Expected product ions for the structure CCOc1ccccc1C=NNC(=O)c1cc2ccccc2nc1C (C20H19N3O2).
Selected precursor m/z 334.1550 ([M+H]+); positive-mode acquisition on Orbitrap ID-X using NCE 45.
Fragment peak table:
130.0649 <14> C9H8N+, 142.0649 <38> C10H8N+, 143.0727 <28> C10H9N+, 144.0805 <77> C10H10N+, 157.0758 <16> C10H9N2+, 158.0836 <14> C10H10N2+, 169.0759 <9> C11H9N2+, 170.0598 <90> C11H8NO+, 185.0708 <100> C11H9N2O+, 186.0786 <10> C11H10N2O+, 187.0864 <20> C11H11N2O+, 334.1548 <9> C20H20N3O2+
